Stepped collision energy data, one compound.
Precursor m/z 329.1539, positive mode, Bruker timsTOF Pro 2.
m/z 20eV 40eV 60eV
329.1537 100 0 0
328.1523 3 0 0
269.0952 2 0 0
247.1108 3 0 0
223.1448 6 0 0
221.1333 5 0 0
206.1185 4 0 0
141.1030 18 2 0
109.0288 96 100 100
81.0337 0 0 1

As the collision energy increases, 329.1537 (C15H25N2O4S+) gives way to 109.0288 (C6H5O2+) as the dominant ion.
{"adduct": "[M+H]+", "formula": "C15H24N2O4S", "smiles": "Cc1occc1C(=O)N1CCCC(CNS(=O)(=O)C(C)C)C1"}
